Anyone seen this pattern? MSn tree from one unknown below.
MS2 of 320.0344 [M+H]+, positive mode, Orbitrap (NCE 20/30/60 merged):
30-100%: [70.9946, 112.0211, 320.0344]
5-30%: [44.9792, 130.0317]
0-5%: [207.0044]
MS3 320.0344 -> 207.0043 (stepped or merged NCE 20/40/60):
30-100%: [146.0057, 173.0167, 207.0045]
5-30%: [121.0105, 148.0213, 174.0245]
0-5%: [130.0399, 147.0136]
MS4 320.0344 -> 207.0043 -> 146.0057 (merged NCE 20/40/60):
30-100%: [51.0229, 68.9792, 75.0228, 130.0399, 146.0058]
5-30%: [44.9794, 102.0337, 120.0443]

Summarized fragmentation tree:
C14H14N3S3+ -(C5H7NS)-> C9H7N2S2+ -(CH3NS)-> C8H4NS+
Question: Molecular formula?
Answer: C14H13N3S3
Question: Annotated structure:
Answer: Cc1nc(CSc2ncnc3sc4c(c23)CCC4)cs1
